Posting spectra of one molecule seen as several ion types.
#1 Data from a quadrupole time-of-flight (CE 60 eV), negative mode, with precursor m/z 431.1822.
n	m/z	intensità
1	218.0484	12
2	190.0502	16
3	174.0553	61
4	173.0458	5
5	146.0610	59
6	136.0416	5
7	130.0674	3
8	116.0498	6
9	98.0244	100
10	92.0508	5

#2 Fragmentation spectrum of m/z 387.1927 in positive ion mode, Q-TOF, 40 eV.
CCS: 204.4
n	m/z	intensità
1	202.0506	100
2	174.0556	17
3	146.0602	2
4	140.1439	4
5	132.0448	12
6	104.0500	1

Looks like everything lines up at 386.1840 from 431.1822 as [M+HCOO]-, 386.1854 from 387.1927 as [M+H]+ neutral.
Q: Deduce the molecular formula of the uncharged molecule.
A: C21H26N2O5
Q: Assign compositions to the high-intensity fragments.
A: from the [M+HCOO]- precursor, 190.0502 C10H8NO3-; 174.0553 C10H8NO2-; 146.0610 C9H8NO-; 116.0498 C8H6N-; 98.0244 C4H4NO2-
Q: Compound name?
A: 1-[(cyclohexylmethyl)carbamoyl]ethyl 3-(2,5-dioxopyrrolidin-1-yl)benzoate
Q: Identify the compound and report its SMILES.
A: C1CCCC(CNC(=O)C(C)OC(=O)c2cccc(N3C(=O)CCC3=O)c2)C1
